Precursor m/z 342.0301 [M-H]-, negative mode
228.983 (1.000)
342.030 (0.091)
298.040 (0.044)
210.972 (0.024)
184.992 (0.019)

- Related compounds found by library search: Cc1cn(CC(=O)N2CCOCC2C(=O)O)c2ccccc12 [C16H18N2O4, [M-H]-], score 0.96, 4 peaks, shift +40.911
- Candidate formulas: C15H15Cl2NO4 (-1.3 ppm), C9H18ClF3NO3PS (-3.5 ppm), C20H4F3N3 (+4.8 ppm); 108 CHNOPSFCl formulas within 10 ppm
- Proposed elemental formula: C15H15Cl2NO4
- Write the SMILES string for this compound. O=C(O)C1COCCN1C(=O)C1CC1c1cc(Cl)cc(Cl)c1
- Instrument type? Bruker timsTOF Pro 2
- Which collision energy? 20/40/60 eV combined
- Collision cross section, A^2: 183.3
